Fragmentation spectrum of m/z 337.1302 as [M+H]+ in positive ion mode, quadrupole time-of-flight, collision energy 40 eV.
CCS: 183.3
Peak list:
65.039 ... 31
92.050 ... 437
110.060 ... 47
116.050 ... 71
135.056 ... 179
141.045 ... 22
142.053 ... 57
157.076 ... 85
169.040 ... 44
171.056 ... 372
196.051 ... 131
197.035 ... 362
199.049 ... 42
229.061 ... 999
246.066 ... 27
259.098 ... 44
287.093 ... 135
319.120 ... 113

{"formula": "C18H16N4O3", "name": "methyl 5-[(6-methylpyridin-2-yl)carbamoyl]-1-phenyl-1H-pyrazole-3-carboxylate", "smiles": "COC(=O)c1cc(C(=O)Nc2cccc(C)n2)n(-c2ccccc2)n1"}
